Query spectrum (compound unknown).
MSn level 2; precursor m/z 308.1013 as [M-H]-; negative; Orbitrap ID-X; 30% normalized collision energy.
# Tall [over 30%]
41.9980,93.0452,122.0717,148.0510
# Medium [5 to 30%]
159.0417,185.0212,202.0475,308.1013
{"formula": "C15H14F3N3O", "smiles": "O=C(Cc1cccc(C(F)(F)F)c1)N1CCc2nc[nH]c2C1", "name": "1-{1H,4H,5H,6H,7H-IMIDAZO[4,5-C]PYRIDIN-5-YL}-2-[3-(TRIFLUOROMETHYL)PHENYL]ETHAN-1-ONE"}
